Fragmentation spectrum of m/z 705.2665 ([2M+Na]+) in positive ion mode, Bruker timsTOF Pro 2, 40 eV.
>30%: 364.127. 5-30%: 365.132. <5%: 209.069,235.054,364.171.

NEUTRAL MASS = 341.1376
FORMULA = C18H19N3O4
FRAGMENTS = 364.127 C18H19N3NaO4+
NAME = 1-{[3-(pyridin-2-yloxy)phenyl]carbamoyl}piperidine-4-carboxylic acid
SMILES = O=C(O)C1CCN(C(=O)Nc2cccc(Oc3ccccn3)c2)CC1
